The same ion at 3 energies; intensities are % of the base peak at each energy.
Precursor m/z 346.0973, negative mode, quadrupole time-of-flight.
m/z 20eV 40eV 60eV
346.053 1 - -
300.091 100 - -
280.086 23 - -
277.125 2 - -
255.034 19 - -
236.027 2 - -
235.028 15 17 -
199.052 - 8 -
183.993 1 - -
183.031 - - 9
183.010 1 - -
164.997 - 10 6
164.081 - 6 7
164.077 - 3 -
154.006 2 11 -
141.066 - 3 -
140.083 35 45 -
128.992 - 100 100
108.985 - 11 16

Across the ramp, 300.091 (C13H16ClFN3O2-) is the base peak at the low end and 128.992 (C6H3ClF-) at the high end.
adduct: [M+HCOO]-
fragments: 300.091 C13H16ClFN3O2-, 280.086 C13H15ClN3O2-, 235.028 C11H8ClN2O2-, 140.083 C6H10N3O-, 128.992 C6H3ClF-, 108.985 C6H2Cl-
formula: C13H17ClFN3O2
smiles: CC(NC(=O)NCc1ccc(Cl)cc1F)C(=O)N(C)C
